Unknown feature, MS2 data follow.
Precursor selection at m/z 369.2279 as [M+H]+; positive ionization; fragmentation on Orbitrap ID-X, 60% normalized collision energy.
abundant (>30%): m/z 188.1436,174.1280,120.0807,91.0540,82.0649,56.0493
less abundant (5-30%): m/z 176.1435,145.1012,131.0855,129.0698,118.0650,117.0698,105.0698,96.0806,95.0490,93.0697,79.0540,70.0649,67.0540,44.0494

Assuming [M+H]+, what neutral mass results? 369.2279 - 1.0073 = 368.2206 Da.
Of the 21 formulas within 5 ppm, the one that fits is C21H28N4O2 (-1.6 ppm, RDBE 10).
So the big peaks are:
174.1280 C12H16N+, loss of C9H13N3O2
120.0807 C8H10N+, loss of C13H19N3O2
91.0540 C7H7+, loss of C14H22N4O2; benzyl/tropylium
82.0649 C5H8N+, loss of C16H21N3O2
56.0493 C3H6N+, loss of C18H23N3O2
Substructures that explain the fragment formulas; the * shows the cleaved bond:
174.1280 *N1CCC(Cc2ccccc2)CC1
91.0540 *Cc1ccccc1
82.0649 *C1CCN(*)CC1
Annotation: O=C(Cn1cc(CC2(O)CCC2)nn1)N1CCC(Cc2ccccc2)CC1, C21H28N4O2
